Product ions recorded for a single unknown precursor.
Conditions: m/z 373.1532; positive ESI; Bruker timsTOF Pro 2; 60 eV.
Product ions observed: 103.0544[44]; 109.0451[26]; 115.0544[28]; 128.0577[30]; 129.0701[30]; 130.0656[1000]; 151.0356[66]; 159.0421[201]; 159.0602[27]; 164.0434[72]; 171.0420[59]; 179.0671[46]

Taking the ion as [M+H]+, the neutral mass is 373.1532 - 1.0073 = 372.1459 Da.
Of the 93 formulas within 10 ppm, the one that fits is C21H19F3N2O (+2.6 ppm, RDBE 12).
Product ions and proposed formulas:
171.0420 C9H6F3+, loss of C12H14N2O
164.0434 C10H6F2+, loss of C11H14FN2O
159.0421 C8H6F3+, loss of C13H14N2O
151.0356 C9H5F2+, loss of C12H15FN2O
130.0656 C9H8N+, loss of C12H12F3NO; indolylmethyl (quinolinium)
Each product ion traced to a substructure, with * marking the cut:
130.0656 *Cc1c[nH]c2ccccc12
Record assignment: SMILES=O=C(Cc1c[nH]c2ccccc12)NC1(c2cccc(C(F)(F)F)c2)CCC1; formula=C21H19F3N2O
